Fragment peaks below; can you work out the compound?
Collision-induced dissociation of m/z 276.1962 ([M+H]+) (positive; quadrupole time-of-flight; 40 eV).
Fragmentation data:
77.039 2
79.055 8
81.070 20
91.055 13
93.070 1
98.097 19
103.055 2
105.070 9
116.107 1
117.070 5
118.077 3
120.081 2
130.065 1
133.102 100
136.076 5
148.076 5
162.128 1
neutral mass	275.1885
precursor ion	C17H26NO2+
fragments	136.076 C8H10NO+; 133.102 C10H13+; 117.070 C9H9+; 105.070 C8H9+; 98.097 C6H12N+; 91.055 C7H7+; 81.070 C6H9+; 79.055 C6H7+
diagnostic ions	91.055 = benzyl/tropylium, 77.039 = phenyl
formula	C17H25NO2
rdbe	6
groups	amide; alcohol; benzene ring
smiles	CC(C)c1cccc(CC(=O)NCC2CCCC2O)c1
name	N-{[(1S,2R)-2-hydroxycyclopentyl]methyl}-2-[3-(propan-2-yl)phenyl]acetamide
